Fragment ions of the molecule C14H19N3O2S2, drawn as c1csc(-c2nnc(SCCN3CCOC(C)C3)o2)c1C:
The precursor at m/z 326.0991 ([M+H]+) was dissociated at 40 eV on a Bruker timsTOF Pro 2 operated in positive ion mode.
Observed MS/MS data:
STRONG (> 30 %): 128.107 [C7H14NO+]. MEDIUM (5–30 %): 102.001 / 98.097 [C6H12N+] / 84.081 [C5H10N+]. WEAK (≤ 5 %): 110.097 [C7H12N+].
Ion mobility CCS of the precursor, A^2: 175.4
